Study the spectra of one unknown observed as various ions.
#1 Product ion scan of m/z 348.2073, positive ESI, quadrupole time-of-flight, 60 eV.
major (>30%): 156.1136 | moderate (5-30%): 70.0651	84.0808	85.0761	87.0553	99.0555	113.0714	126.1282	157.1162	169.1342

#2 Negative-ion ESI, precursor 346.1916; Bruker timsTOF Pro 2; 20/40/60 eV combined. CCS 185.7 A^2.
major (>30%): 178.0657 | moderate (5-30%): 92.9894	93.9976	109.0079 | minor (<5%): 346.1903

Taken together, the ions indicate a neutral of 347.2000 from 348.2073 as [M+H]+, 347.1989 from 346.1916 as [M-H]-.
1. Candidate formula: C14H29N5O3S
2. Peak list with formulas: from the [M+H]+ precursor, 156.1136 C7H14N3O+; 126.1282 C8H16N+; 113.0714 C5H9N2O+; 99.0555 C4H7N2O+; 87.0553 C3H7N2O+
3. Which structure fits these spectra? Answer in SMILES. CNS(=O)(=O)N1CCN(C(=O)NCCN2CCC(C)CC2)CC1
